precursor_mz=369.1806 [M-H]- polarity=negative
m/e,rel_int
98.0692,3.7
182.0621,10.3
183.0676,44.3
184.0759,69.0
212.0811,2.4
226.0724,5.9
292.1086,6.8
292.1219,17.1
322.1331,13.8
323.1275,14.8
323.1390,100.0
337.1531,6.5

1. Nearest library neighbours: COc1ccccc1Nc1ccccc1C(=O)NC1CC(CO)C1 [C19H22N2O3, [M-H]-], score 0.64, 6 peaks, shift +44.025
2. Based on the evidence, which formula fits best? C21H26N2O4
3. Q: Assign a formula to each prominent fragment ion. 323.1390 C19H19N2O3-; 322.1331 C19H18N2O3-; 292.1219 C18H16N2O2-; 184.0759 C12H10NO-; 182.0621 C12H8NO-
4. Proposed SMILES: COc1ccccc1Nc1ccccc1C(=O)NCC1(OC)CCOCC1
5. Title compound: N-[(4-methoxyoxan-4-yl)methyl]-2-[(2-methoxyphenyl)amino]benzamide
6. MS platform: Bruker timsTOF Pro 2
7. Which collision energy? 40 eV
8. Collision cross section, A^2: 200.5
